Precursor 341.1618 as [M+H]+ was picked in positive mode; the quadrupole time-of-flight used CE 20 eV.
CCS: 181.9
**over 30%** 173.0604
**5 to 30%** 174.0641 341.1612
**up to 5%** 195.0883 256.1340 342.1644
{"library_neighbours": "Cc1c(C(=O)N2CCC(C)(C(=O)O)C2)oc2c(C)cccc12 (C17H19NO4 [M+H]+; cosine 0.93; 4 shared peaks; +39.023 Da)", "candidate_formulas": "C18H20N4O3 (+2.9 ppm), C16H22F2N4S (+3.5 ppm), C18H28O2S2 (+4.3 ppm), C11H17FN10O2 (+7.4 ppm), C11H25FN6OS2 (+8.8 ppm); 48 CHNOPSFCl formulas within 10 ppm", "formula": "C18H20N4O3", "fragments": "195.0883 C8H11N4O2+; 173.0604 C11H9O2+", "groups": "amide, benzene ring, piperidine, furan", "smiles": "CCc1ccc2occ(C(=O)N3CCC(n4cn[nH]c4=O)CC3)c2c1", "name": "4-[1-(5-ethyl-1-benzofuran-3-carbonyl)piperidin-4-yl]-4,5-dihydro-1H-1,2,4-triazol-5-one"}
